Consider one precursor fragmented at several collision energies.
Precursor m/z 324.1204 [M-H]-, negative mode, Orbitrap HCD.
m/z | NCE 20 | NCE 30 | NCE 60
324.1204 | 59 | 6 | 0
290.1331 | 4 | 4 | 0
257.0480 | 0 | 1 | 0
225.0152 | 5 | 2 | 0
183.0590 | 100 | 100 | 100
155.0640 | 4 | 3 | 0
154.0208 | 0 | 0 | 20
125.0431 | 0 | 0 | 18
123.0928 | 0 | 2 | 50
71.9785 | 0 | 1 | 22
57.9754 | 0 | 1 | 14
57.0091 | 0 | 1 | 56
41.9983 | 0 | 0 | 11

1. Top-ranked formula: C15H23N3OS2
2. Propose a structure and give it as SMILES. C1(NC(=S)NNC(=O)c2csc(C)c2CC)CCCCC1
